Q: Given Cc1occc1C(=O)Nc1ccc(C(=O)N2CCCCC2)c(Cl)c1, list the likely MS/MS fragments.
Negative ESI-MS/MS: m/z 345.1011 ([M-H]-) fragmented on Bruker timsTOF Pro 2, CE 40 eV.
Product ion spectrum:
mz,intensity
81.034,137
198.056,52
201.104,651
227.082,26
237.081,999
261.078,38
303.089,38
317.107,201
345.102,276
